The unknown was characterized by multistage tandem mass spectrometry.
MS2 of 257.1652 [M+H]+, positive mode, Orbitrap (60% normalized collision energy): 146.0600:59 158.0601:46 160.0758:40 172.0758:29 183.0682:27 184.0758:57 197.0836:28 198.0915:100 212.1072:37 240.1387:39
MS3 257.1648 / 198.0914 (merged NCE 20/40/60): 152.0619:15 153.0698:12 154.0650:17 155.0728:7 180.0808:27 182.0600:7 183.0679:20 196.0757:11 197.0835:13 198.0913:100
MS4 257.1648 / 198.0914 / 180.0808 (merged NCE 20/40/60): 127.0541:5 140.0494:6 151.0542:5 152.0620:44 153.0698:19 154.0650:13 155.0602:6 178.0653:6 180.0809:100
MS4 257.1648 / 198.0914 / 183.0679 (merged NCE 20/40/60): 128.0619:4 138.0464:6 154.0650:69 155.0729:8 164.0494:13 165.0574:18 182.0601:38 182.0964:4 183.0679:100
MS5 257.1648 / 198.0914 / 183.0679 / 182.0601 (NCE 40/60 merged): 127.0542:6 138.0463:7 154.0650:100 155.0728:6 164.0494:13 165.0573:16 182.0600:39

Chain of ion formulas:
C16H21N2O+, minus C3H9N gives C13H12NO+, minus H2O gives C13H10N+
C16H21N2O+, minus C3H9N gives C13H12NO+, minus CH3 gives C12H9NO+, minus H gives C12H8NO+
{"formula": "C16H20N2O", "name": "huperzine b", "smiles": "CC1=CC2Cc3[nH]c(=O)ccc3C3(C1)NCCCC23", "reported_from": "Lycopodiastrum casuarinoides, Huperzia serrata and 14 more"}
